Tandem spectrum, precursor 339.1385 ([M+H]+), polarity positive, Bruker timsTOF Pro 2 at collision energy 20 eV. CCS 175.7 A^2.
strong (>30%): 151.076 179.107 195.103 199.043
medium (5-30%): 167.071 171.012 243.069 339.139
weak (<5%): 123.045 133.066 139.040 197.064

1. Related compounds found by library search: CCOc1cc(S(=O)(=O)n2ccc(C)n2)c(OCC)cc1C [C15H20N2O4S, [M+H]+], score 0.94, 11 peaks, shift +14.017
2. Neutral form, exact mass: 338.1300
3. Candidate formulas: C14H16F2N6O2 (+2.8 ppm), C16H22N2O4S (+3.5 ppm), C14H25ClFN2O2P (-4.1 ppm), C11H20ClF5N4 (+4.6 ppm); 65 CHNOPSFCl formulas within 10 ppm
4. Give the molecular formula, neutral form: C16H22N2O4S
5. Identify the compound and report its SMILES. CCOc1cc(S(=O)(=O)n2nc(C)cc2C)c(OCC)cc1C
